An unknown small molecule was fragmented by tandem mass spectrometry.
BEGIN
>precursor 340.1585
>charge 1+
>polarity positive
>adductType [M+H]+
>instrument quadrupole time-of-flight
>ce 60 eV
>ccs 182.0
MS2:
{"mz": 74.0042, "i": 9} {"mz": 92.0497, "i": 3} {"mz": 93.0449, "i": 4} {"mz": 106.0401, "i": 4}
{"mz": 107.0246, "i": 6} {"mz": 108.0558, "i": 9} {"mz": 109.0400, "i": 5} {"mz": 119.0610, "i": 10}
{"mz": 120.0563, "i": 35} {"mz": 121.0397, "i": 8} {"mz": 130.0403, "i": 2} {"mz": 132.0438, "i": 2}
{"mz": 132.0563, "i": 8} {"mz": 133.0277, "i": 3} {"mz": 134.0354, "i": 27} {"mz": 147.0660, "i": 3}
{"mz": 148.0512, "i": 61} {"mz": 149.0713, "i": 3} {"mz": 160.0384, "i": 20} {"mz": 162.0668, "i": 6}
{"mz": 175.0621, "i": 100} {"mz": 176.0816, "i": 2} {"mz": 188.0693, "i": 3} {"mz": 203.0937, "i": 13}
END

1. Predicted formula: C15H19F2N5O2
2. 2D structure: CCn1cc(C(=O)N2CCOC(C(F)F)C2)c(-c2cnn(C)c2)n1
3. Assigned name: 4-[2-(difluoromethyl)morpholine-4-carbonyl]-1-ethyl-1'-methyl-1H,1'H-3,4'-bipyrazole
